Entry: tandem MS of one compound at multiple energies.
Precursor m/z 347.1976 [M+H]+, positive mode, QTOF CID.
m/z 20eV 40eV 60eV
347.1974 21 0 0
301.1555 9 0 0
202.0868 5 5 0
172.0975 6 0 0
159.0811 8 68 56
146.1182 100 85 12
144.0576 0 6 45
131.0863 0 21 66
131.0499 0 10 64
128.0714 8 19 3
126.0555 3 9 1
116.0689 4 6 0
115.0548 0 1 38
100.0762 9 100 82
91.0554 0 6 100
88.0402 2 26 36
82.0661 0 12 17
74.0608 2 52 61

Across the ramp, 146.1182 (C7H16NO2+) is the base peak at the low end and 91.0554 (C7H7+) at the high end.
1. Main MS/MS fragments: 159.0811 C11H11O+, 146.1182 C7H16NO2+, 144.0576 C10H8O+, 131.0863 C10H11+, 131.0499 C9H7O+, 128.0714 C6H10NO2+, 115.0548 C9H7+, 100.0762 C5H10NO+
2. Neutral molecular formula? C19H26N2O4
3. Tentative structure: c1(CCNC(=O)N2CCOC(COCC)C2)c(C)oc2ccccc12
